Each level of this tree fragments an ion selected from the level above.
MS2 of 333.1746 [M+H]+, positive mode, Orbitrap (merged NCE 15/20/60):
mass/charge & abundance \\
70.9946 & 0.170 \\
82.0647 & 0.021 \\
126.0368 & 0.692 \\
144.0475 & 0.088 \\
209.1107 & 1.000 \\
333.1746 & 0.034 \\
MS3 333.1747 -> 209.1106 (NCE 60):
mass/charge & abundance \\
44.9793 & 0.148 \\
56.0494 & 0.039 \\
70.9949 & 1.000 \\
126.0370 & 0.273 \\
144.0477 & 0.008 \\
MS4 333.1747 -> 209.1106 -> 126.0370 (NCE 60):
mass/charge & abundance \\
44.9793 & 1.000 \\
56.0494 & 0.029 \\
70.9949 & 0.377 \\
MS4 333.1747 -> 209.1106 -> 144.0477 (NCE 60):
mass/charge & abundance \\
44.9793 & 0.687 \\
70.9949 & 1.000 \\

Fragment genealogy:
C17H25N4OS+ -(C6H8N2O)-> C11H17N2S+ -(C5H9N)-> C6H8NS+
Which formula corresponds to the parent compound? C17H24N4OS. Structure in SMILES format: CCc1nc(CN2CCCCC2c2nnc(C3CCC3)o2)cs1.
